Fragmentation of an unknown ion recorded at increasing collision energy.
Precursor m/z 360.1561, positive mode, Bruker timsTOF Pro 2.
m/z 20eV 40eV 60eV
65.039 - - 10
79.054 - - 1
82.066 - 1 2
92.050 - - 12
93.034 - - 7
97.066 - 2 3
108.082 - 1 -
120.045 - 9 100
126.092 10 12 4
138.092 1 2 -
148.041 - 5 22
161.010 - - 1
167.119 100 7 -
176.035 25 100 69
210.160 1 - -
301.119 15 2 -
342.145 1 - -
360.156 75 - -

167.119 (C9H15N2O+) rules the low-energy spectrum, and 120.045 (C7H6NO+) rules the high-energy one.
What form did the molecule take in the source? [M+H]+
Fragmentation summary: 301.119 C16H17N2O4+; 176.035 C9H6NO3+; 167.119 C9H15N2O+; 148.041 C8H6NO2+; 126.092 C7H12NO+; 120.045 C7H6NO+; 92.050 C6H6N+
What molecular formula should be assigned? C18H21N3O5
Inferred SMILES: CNC(=O)C12CCOCC1CN(C(=O)c1cccc3c1oc(=O)n3C)C2
